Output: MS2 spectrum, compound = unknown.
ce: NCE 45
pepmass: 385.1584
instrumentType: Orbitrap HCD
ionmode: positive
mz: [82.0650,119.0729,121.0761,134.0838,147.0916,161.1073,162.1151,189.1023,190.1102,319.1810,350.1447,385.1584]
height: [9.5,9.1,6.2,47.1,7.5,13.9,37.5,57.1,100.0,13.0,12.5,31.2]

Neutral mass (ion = [M+H]+): 385.1584 - 1.0073 = 384.1511 Da.
Q: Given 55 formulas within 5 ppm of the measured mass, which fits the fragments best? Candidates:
C21H24N2O3S +0.9 ppm, 100%
C13H20N8O6 +1.4 ppm, 96%
C18H25FN2O4S -2.0 ppm, 96%
We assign C21H24N2O3S, which fits the MS/MS peaks best (+0.9 ppm; RDBE = 11).
Can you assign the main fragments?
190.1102 C11H14N2O+, loss of C10H11O2S
189.1023 C11H13N2O+, loss of C10H12O2S
162.1151 C10H14N2+, loss of C11H11O3S
161.1073 C10H13N2+, loss of C11H12O3S
134.0838 C8H10N2+, loss of C13H15O3S
Hence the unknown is O=C1CCCCN1c1cccc(NS(=O)(=O)c2ccc3c(c2)CCCC3)c1, corresponding to C21H24N2O3S.
